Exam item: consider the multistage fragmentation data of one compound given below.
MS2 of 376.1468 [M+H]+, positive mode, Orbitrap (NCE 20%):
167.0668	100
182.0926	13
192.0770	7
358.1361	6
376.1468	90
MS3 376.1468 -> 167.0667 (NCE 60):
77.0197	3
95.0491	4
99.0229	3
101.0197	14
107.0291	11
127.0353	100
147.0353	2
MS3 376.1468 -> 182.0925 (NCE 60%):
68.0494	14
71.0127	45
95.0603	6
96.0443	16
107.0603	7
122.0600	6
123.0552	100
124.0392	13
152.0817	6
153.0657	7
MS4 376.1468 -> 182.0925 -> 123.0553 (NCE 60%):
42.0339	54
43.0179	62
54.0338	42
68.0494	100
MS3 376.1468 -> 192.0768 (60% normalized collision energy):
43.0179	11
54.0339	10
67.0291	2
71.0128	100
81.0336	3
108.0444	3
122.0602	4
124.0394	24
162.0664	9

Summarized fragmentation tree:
C19H20F2N3O3+ -(C9H11N3O3)-> C10H9F2+
C19H20F2N3O3+ -(C11H8F2O)-> C8H12N3O2+ -(C2H5NO)-> C6H7N2O+
C19H20F2N3O3+ -(C10H10F2O)-> C9H10N3O2+
- What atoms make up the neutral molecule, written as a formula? C19H19F2N3O3
- SMILES: C1(C(=O)NCc2nc3c(c(=O)[nH]2)COCC3)(c2c(F)cccc2F)CCC1
